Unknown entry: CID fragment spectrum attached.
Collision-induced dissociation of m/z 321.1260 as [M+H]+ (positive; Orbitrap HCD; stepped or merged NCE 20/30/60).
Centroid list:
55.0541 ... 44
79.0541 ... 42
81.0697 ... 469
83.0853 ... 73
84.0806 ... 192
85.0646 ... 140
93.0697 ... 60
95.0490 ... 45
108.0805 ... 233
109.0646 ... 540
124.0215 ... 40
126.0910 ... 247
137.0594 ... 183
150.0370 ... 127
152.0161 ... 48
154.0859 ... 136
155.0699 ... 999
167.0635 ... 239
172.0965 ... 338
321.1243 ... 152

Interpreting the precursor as [M+H]+ gives M = 321.1260 - 1.0073, i.e. 320.1187 Da.
29 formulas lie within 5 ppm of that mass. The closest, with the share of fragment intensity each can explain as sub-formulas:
C10H21N6O2PS +0.9 ppm, 68%
C13H18F2N2O5 +1.1 ppm, 89%
C14H22F2N2S2 -1.6 ppm, 68%
C16H20N2O3S -2.3 ppm, 100%
C16H17FN2O4 +4.6 ppm, 89%
The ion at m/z 150.0370 discriminates the candidates: C16H20N2O3S gives C8H8NS+, while C13H18F2N2O5 offers no subformula.
Highest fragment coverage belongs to C16H20N2O3S, which deviates by -2.3 ppm and has RDBE 8.
Fragment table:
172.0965 C8H14NO3+, loss of C8H7NS
155.0699 C8H11O3+, loss of C8H10N2S
126.0910 C7H12NO+, loss of C9H9NO2S
109.0646 C7H9O+, loss of C9H12N2O2S
81.0697 C6H9+, loss of C10H12N2O3S
The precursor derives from N-[(5,5-dimethyl-2-oxotetrahydrofuran-3-yl)acetyl]-N'-(3-methylphenyl)thiourea (C16H20N2O3S), SMILES Cc1cccc(NC(=S)NC(=O)CC2CC(C)(C)OC2=O)c1.
